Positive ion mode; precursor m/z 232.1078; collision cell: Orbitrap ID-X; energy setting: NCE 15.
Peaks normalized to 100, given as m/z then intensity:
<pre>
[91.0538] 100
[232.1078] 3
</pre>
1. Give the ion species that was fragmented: [M+H]+
2. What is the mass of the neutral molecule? 231.1008
3. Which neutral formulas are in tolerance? C12H13N3O2 (-1.1 ppm), C9H17ClF3N (+1.6 ppm), C7H14ClN7 (+2.6 ppm), C7H13F4N3O (+4.5 ppm)
4. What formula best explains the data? C12H13N3O2
5. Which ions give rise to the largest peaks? 91.0538 C7H7+
6. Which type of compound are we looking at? Benzenoids / Benzene and substituted derivatives
7. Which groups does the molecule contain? amide, benzene ring
8. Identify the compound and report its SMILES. Cc1cc(C(=O)NNCc2ccccc2)no1
9. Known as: isocarboxazid
